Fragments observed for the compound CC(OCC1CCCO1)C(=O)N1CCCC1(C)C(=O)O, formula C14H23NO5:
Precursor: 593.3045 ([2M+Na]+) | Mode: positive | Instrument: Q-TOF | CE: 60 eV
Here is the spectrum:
197.079 (150), 280.153 (135, C13H23NNaO4+), 308.148 (999, C14H23NNaO5+)
